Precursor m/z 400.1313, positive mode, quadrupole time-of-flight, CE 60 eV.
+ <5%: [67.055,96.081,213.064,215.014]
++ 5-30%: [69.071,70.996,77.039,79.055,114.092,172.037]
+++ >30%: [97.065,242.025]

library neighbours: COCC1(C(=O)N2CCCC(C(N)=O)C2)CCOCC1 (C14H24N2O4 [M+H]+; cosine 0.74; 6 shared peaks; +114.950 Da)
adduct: [M+H]+
candidate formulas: C18H20F3N3O2S (+3.0 ppm), C15H16F3N7O3 (-6.6 ppm), C19H21F3NO3P (+7.3 ppm), C13H23F2N5O3S2 (+7.5 ppm); 153 CHNOPSFCl formulas within 10 ppm
formula: C18H20F3N3O2S
fragments: 242.025 C11H7F3NS+; 114.092 C6H12NO+; 97.065 C6H9O+; 69.071 C5H9+; 67.055 C5H7+
smiles: NC(C(=O)NCc1csc(-c2ccc(C(F)(F)F)cc2)n1)C1CCCCO1
